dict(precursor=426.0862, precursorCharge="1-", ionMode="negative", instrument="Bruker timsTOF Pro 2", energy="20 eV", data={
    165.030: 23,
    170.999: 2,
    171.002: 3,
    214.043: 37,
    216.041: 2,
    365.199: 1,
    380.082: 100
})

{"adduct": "[M+HCOO]-", "candidate_formulas": "C19H16N3O4P (+0.4 ppm), C16H17FN3O5P (-2.6 ppm), C17H17ClFN3O4 (-3.1 ppm), C17H23Cl2F2NS (-4.3 ppm), C9H18ClF2N5O7 (+4.5 ppm); 145 CHNOPSFCl formulas within 10 ppm", "formula": "C17H17ClFN3O4", "fragments": "380.082 C17H16ClFN3O4-; 171.002 C8H5ClFO-; 165.030 C7H5N2O3-", "smiles": "NC(=O)c1ccc(CNC(=O)N2CCOC(c3ccc(F)c(Cl)c3)C2)o1", "name": "N-[(5-carbamoylfuran-2-yl)methyl]-2-(3-chloro-4-fluorophenyl)morpholine-4-carboxamide"}
